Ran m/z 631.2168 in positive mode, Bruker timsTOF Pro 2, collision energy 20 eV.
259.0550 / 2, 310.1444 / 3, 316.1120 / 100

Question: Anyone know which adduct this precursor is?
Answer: [2M+H]+
Question: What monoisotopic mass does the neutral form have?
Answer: 315.1041
Question: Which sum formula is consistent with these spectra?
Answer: C16H17N3O2S
Question: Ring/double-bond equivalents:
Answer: 10
